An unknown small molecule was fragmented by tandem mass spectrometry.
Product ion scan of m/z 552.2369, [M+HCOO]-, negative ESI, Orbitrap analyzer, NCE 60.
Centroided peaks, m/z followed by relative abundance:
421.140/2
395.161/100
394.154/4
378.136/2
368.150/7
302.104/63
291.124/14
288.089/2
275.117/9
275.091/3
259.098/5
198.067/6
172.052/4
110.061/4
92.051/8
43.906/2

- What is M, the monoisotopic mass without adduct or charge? 507.2383
- Which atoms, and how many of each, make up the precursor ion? C30H30N7O4-
- Identify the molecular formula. C29H29N7O2
- What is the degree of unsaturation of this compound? 19
- Structural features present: amide, tertiary amine, aniline nitrogen, benzene ring, pyridine, pyrimidine
- Output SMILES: Cc1cc(NC(=O)c2cccc(NC(=O)C=CCN(C)C)c2)ccc1Nc1nccc(-c2cccnc2)n1
- Which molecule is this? JNK-IN-8
